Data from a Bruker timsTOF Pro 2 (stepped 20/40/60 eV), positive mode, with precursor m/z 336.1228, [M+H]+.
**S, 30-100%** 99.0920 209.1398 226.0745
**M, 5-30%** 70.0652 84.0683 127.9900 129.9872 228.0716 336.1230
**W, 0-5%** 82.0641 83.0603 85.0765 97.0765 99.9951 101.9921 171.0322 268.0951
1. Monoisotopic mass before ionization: 335.1149
2. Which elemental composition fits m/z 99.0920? C5H11N2+
3. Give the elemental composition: C15H18ClN5O2
4. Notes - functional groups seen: amide, tertiary amine, piperazine, aryl chloride
5. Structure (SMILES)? O=C(c1cc(Cl)c[nH]1)N1CCN(Cc2noc(C3CC3)n2)CC1
